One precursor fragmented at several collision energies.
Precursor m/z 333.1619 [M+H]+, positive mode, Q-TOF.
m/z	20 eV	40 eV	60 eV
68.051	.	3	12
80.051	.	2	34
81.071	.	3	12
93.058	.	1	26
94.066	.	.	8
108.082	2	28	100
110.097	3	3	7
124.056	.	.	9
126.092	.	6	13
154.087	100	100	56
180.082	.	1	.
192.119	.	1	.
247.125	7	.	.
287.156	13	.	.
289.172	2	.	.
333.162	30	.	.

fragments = 287.156 C17H20FN2O+, 126.092 C7H12NO+, 81.071 C6H9+, 68.051 C4H6N+
formula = C18H21FN2O3
smiles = O=C(O)C1CCC(C(=O)N2CCCc3cc(F)ccc32)N1C1CC1
name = 1-cyclopropyl-5-(6-fluoro-1,2,3,4-tetrahydroquinoline-1-carbonyl)pyrrolidine-2-carboxylic acid
